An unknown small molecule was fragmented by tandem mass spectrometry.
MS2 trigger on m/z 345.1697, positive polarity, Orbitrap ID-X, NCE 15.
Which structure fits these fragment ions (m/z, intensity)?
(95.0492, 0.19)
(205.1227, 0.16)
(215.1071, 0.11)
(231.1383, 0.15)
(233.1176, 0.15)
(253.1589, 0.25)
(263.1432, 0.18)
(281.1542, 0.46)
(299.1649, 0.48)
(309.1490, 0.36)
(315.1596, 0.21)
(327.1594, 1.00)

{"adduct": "[M+H-H2O]+", "neutral_mass": "362.1729", "precursor_ion": "C20H25O5+", "formula": "C20H26O6", "class": "Prenol lipids / Terpene lactones", "np_class": "Terpenoids / Diterpenoids / Colensane and Clerodane diterpenoids", "groups": "lactone; alcohol; furan", "smiles": "CC1CC(O)C2(CO)C(CO)=CCCC2C12CC(c1ccoc1)OC2=O", "main_family": "Lamiaceae"}
